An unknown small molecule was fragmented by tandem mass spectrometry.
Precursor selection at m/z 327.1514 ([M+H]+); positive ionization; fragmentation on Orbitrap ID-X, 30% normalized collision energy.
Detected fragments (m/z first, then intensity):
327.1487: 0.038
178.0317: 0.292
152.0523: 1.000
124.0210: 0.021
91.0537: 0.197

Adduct [M+H]+ -> M = 327.1514 - 1.0073 = 326.1441 Da
Searched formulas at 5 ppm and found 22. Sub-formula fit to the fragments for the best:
C14H22F4N2S +0.4 ppm, 81%
C12H19FN8S +1.2 ppm, 81%
C11H18N8O4 -3.0 ppm, 99%
C19H22N2OS -3.6 ppm, 100%
Both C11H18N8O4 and C19H22N2OS rationalize the MS/MS pattern to the same extent, and the correct formula is C19H22N2OS (-3.6 ppm, RDBE 10).
Fragment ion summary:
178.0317 C9H8NOS+, loss of C10H15N
152.0523 C8H10NS+, loss of C11H13NO
91.0537 C7H7+, loss of C12H16N2OS; benzyl/tropylium
Q: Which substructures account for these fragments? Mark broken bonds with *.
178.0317 *C(=O)c1cc2sccc2n1CC
152.0523 *c1cc2sccc2n1CC
91.0537 *Cc1ccccc1
What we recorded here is 4-ETHYL-N-(4-PHENYLBUTAN-2-YL)-4H-THIENO[3,2-B]PYRROLE-5-CARBOXAMIDE, with formula C19H22N2OS and SMILES CCn1c(C(=O)NC(C)CCc2ccccc2)cc2sccc21.
